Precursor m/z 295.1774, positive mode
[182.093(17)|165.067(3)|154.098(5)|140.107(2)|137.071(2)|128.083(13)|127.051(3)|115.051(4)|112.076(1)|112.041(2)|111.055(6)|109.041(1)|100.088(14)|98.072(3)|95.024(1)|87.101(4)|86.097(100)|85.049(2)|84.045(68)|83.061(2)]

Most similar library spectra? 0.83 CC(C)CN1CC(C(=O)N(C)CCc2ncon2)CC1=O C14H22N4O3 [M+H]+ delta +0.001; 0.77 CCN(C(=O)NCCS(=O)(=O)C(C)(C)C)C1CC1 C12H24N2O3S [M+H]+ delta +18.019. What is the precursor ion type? [M+H]+. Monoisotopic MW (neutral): 294.1692. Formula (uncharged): C14H22N4O3. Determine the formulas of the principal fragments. 182.093 C8H12N3O2+; 154.098 C7H12N3O+; 128.083 C5H10N3O+; 127.051 C5H7N2O2+; 111.055 C5H7N2O+; 100.088 C4H10N3+; 86.097 C5H12N+; 84.045 C4H6NO+. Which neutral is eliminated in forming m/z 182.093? C6H11NO. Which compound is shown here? 1-(2-methylpropyl)-N-[2-(1,2,4-oxadiazol-3-yl)propyl]-5-oxopyrrolidine-3-carboxamide. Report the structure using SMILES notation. CC(C)CN1CC(C(=O)NCC(C)c2ncon2)CC1=O. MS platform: Bruker timsTOF Pro 2. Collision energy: 40 eV. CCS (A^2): 168.7.
